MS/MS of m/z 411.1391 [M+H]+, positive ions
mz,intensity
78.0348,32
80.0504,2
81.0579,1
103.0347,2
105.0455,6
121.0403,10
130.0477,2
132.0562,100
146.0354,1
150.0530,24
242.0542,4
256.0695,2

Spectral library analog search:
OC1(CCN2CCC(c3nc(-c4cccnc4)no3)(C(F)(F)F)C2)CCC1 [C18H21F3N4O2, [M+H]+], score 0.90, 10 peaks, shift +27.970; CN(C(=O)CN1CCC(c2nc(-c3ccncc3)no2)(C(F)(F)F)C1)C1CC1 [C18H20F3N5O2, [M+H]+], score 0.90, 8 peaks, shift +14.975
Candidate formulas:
C17H17F3N6O3 (+1.0 ppm), C22H20ClFN4O (+2.1 ppm), C12H27ClN2O11 (+3.6 ppm), C12H23F4N4O5P (-5.8 ppm), C22H17F3N4O (-8.8 ppm); 195 CHNOPSFCl formulas within 10 ppm
Formula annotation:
C17H17F3N6O3
Propose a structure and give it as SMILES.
COCc1noc(CN2CCC(c3nc(-c4cccnc4)no3)(C(F)(F)F)C2)n1
Instrument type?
Bruker timsTOF Pro 2
Energy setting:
60 eV
Collision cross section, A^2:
183.6
